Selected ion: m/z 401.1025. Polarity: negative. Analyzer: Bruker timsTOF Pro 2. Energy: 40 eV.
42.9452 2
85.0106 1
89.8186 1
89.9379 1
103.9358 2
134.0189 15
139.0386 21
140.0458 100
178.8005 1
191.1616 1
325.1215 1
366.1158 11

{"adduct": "[M+Cl]-", "formula": "C19H18N4O4", "fragments": "140.0458 C5H6N3O2-", "name": "4-[(3,5-dimethyl-4-nitro-1H-pyrazol-1-yl)methyl]-N-(2-hydroxyphenyl)benzamide", "smiles": "Cc1nn(Cc2ccc(C(=O)Nc3ccccc3O)cc2)c(C)c1[N+](=O)[O-]"}
